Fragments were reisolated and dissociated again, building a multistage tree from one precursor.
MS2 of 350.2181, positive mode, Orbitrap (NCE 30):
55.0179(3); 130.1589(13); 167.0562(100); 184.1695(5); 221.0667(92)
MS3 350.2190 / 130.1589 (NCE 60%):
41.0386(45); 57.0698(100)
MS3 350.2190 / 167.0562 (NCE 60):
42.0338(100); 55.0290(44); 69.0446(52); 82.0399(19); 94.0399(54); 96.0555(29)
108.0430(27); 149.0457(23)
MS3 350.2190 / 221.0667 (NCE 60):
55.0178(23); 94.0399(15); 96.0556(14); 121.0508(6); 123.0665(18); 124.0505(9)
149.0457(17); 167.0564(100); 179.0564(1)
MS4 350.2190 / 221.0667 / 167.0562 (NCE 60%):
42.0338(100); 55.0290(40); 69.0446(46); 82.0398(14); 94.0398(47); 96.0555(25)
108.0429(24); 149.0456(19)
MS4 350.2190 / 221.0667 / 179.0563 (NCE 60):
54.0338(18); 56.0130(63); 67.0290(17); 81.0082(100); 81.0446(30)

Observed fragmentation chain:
C17H28N5O3+, minus C9H8N4O3 gives C8H20N+
C17H28N5O3+, minus C11H21NO gives C6H7N4O2+
C17H28N5O3+, minus C8H19N gives C9H9N4O3+, minus C3H2O gives C6H7N4O2+
C17H28N5O3+, minus C8H19N gives C9H9N4O3+, minus C2H2O gives C7H7N4O2+
1. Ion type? [M+H]+
2. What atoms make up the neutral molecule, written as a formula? C17H27N5O3
3. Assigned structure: CC(C)CN(CC(C)C)C(=O)CCn1c(=O)c2[nH]cnc2n(C)c1=O
